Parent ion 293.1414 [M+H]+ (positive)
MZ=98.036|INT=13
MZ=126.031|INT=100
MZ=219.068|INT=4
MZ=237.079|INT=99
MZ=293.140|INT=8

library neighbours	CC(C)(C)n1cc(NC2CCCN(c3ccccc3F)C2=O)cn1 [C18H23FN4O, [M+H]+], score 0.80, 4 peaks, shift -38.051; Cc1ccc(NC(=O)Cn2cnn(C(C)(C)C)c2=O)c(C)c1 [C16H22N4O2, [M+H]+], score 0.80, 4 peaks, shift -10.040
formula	C14H17FN4O2
fragments	237.079 C10H10FN4O2+; 219.068 C10H8FN4O+; 126.031 C4H4N3O2+
rdbe	8
groups	amide, benzene ring, aryl fluoride
smiles	CC(C)(C)n1ncn(CC(=O)Nc2ccccc2F)c1=O
instrument	Bruker timsTOF Pro 2
collision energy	20 eV
ccs	170.5
